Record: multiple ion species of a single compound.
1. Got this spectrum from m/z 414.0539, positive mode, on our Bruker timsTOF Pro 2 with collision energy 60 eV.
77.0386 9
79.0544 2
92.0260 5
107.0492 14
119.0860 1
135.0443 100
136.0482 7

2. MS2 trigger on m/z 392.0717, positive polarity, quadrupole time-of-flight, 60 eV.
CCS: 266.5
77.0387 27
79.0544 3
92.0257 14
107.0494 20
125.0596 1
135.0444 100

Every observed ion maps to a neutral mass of 391.0647 from 414.0539 as [M+Na]+; 391.0644 from 392.0717 as [M+H]+.
Neutral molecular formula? C17H14FN3O5S
What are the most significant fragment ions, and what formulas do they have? from the [M+Na]+ precursor, 135.0443 C8H7O2+; 107.0492 C7H7O+; 77.0386 C6H5+
Identify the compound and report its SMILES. COc1ccc(C(=O)Oc2cc(N)n(S(=O)(=O)c3cccc(F)c3)n2)cc1
